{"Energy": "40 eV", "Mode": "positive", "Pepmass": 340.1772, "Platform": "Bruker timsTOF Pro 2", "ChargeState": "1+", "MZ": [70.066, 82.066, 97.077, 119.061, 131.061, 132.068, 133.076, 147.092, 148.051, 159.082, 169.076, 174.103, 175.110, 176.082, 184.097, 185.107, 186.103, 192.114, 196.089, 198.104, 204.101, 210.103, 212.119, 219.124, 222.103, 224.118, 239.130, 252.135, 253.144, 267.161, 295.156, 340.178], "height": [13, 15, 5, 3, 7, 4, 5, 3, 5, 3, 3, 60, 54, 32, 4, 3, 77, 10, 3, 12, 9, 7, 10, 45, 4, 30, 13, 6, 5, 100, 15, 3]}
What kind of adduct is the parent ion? [M+H]+. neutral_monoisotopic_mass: 339.1695. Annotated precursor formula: C18H22N5O2+. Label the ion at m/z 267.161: C16H19N4+. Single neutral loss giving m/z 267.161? C2H3NO2. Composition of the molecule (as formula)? C18H21N5O2. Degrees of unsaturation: 11. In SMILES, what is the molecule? NC(=O)c1cc(N2CCN(CC(=O)Nc3ccccc3)CC2)ccn1.
